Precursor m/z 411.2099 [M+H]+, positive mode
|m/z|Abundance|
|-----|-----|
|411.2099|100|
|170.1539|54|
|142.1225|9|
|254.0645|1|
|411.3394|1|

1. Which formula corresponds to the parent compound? C24H30N2O2S
2. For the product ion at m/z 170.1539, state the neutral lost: C14H11NOS
3. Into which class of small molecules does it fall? Phenothiazines
4. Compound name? Piperacetazine
5. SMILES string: CC(=O)c1ccc2c(c1)N(CCCN1CCC(CCO)CC1)c1ccccc1S2
6. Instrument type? Orbitrap ID-X
7. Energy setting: NCE 20
